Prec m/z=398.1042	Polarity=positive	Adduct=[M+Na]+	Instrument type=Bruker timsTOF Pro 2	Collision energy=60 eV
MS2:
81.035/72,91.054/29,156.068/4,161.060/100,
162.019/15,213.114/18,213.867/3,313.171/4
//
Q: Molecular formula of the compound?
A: C19H21NO5S
Q: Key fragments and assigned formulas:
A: 161.060 C10H9O2+; 91.054 C7H7+; 81.035 C5H5O+
Q: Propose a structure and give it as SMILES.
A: c1(OCC=C)ccc(C(=O)N(Cc2ccco2)C2CCS(=O)(=O)C2)cc1
